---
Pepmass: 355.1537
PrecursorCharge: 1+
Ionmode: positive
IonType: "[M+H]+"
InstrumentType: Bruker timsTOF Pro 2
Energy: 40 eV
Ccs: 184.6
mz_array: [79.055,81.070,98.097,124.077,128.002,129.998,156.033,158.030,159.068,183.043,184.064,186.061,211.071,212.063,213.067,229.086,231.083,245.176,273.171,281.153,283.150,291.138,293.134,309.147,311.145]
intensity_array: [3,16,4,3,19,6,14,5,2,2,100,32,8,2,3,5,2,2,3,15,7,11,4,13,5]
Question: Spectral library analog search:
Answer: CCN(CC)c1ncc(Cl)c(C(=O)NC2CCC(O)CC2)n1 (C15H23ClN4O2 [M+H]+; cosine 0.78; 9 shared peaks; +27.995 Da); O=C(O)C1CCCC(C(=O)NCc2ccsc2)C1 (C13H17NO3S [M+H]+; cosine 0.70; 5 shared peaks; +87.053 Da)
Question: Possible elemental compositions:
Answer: C16H23ClN4O3 (+1.6 ppm), C11H23FN6O4S (-6.0 ppm), C9H17F3N10O2 (-6.7 ppm); 74 CHNOPSFCl formulas within 10 ppm
Question: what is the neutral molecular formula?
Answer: C16H23ClN4O3
Question: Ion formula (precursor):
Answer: C16H24ClN4O3+
Question: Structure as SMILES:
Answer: C1CCCC(NC(=O)c2nc(N(CC)CC)ncc2Cl)(C(=O)O)C1
